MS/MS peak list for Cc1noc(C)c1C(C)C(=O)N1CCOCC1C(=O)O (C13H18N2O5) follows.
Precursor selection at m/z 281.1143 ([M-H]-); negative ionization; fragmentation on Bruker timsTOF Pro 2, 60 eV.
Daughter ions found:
#1 83.0511  999 (C5H7O-)
#2 109.0290  101 (C6H5O2-)
#3 130.0483  75
#4 108.0195  41
#5 108.0459  34 (C6H6NO-)
#6 134.0235  25 (C7H4NO2-)
#7 108.0236  23 (C6H4O2-)
CCS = 163.5
